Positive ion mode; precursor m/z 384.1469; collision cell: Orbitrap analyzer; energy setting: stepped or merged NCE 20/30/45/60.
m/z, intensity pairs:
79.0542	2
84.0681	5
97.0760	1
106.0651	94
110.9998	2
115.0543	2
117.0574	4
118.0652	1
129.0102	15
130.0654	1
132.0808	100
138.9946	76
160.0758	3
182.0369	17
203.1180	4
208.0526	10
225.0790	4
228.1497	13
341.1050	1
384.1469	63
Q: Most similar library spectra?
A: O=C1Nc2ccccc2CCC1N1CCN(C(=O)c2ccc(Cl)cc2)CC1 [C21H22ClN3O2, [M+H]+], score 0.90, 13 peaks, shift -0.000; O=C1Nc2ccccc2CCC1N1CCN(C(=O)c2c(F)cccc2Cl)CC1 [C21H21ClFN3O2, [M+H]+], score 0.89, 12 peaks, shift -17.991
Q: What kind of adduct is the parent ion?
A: [M+H]+
Q: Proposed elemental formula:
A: C21H22ClN3O2
Q: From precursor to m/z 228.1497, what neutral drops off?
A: C7H5ClO2
Q: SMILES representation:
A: O=C1Nc2ccccc2CCC1N1CCN(C(=O)c2cccc(Cl)c2)CC1
